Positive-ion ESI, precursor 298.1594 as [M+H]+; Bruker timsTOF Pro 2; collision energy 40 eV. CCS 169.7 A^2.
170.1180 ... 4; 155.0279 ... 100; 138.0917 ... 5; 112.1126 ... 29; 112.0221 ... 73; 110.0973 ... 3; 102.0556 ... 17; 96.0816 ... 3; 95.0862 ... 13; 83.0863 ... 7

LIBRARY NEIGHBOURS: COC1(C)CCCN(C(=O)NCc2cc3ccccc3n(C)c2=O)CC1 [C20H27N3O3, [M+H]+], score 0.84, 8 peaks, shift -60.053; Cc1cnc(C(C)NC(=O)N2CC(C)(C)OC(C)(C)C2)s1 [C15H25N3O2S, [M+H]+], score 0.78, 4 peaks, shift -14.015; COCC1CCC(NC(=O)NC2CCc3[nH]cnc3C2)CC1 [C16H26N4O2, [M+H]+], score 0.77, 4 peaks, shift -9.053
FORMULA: C14H23N3O2S
NAME: 4-methoxy-4-methyl-N-[2-(1,3-thiazol-2-yl)ethyl]azepane-1-carboxamide
SMILES: COC1(C)CCCN(C(=O)NCCc2nccs2)CC1
